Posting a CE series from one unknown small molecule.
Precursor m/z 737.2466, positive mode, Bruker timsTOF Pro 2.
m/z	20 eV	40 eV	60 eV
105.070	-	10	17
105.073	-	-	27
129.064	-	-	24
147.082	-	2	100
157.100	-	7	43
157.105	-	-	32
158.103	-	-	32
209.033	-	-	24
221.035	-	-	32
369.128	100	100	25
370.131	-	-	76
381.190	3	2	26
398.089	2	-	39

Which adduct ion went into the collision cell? [2M+H]+
Formula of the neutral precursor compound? C20H20N2O3S
Suggested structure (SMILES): N#Cc1cccc(S(=O)(=O)N2CCC3(CC2)OCCc2ccccc23)c1
